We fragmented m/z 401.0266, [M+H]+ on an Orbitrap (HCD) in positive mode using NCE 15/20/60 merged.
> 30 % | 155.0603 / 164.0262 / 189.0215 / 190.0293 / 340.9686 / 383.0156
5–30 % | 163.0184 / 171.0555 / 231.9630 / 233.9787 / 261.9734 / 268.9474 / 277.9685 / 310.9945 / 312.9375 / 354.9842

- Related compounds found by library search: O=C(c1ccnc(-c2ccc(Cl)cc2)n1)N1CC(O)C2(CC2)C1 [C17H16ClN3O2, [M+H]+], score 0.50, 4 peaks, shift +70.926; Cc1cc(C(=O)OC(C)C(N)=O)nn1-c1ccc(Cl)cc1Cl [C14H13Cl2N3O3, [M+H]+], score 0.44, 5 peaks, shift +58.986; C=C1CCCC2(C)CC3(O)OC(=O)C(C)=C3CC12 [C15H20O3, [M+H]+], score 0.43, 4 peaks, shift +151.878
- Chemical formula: C16H18BrClN2O3
- PRECURSOR_FORMULA: C16H19BrClN2O3+
- Give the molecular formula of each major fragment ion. 383.0156 C16H17BrClN2O2+; 340.9686 C13H11BrClN2O2+; 312.9375 C11H7BrClN2O2+; 277.9685 C11H7BrN2O2+; 268.9474 C10H7BrClN2+
- What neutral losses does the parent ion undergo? H2O (water) to 383.0156
- Which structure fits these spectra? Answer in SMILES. CC(C)n1c(Br)nc(C(=O)OCC)c1C(O)c1ccc(Cl)cc1
